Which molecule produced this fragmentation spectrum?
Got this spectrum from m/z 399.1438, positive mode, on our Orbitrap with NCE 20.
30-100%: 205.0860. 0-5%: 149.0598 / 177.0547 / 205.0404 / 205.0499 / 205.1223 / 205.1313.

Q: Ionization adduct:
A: [M+H]+
Q: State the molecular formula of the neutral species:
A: C22H22O7
Q: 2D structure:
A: CCOc1ccc(C(=O)CCC(=O)OCC(=O)c2ccc3c(c2)OCCO3)cc1
Q: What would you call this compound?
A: 2-(2,3-dihydro-1,4-benzodioxin-6-yl)-2-oxoethyl 4-(4-ethoxyphenyl)-4-oxobutanoate
